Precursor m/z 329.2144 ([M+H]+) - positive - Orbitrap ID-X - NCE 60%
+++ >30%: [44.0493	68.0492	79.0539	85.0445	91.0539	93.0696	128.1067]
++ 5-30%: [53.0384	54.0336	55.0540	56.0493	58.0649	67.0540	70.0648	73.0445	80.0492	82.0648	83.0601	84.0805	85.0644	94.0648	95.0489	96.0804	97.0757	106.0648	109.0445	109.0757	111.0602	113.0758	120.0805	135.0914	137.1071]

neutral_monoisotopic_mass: 328.2075
Precursor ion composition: C16H27F2N4O+
Identify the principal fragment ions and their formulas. 128.1067 C7H14NO+; 93.0696 C7H9+; 91.0539 C7H7+; 85.0445 C5H6F+; 44.0493 C2H6N+
m/z 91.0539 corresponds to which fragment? C7H7+
Which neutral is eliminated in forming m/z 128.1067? C9H13F2N3
Any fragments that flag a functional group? 84.0805 = tetrahydropyridinium (piperidine type)
What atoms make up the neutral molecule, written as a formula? C16H26F2N4O
What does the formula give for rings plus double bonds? 5
Key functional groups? methoxy; tertiary amine; piperidine
What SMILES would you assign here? COC1CCN(Cc2cn(CCC3CCCC3(F)F)nn2)CC1
